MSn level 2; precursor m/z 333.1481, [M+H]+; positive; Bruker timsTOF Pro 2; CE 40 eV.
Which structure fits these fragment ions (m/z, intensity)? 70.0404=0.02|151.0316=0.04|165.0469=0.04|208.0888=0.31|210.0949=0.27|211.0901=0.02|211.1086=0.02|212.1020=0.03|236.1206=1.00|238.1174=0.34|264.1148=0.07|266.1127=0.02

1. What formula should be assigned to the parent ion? C17H22ClN4O+
2. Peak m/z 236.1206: C14H19ClN+
3. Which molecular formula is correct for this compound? C17H21ClN4O
4. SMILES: CC(C(=O)N1CCC(C)(c2cccc(Cl)c2)CC1)n1cncn1
5. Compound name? 1-[4-(3-chlorophenyl)-4-methylpiperidin-1-yl]-2-(1H-1,2,4-triazol-1-yl)propan-1-one
